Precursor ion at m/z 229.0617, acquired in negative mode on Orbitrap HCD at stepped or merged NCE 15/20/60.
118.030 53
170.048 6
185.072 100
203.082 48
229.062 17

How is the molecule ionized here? [M-H]-. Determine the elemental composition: C12H10N2O3. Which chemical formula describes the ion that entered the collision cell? C12H9N2O3-. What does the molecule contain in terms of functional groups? carboxylic acid, methoxy, benzene ring, pyrimidine. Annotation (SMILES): c1(-c2ncc(C(=O)O)cn2)ccccc1OC.
